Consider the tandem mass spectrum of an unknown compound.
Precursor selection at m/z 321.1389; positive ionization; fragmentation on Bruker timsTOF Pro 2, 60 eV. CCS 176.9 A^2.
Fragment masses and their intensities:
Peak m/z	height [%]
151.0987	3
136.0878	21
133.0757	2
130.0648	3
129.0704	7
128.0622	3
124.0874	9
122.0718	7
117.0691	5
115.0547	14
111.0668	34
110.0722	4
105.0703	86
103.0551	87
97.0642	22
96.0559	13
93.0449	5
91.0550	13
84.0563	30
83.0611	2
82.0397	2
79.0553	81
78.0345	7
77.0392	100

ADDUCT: [M+H]+
NEUTRAL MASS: 320.1307
PRECURSOR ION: C15H21N4O2S+
FRAGMENTS: 105.0703 C8H9+; 103.0551 C8H7+; 77.0392 C6H5+
FORMULA: C15H20N4O2S
RDBE: 8
GROUPS: sulfonamide, benzene ring
SMILES: CCc1cccc(S(=O)(=O)NCc2nnc(C)n2C2CC2)c1
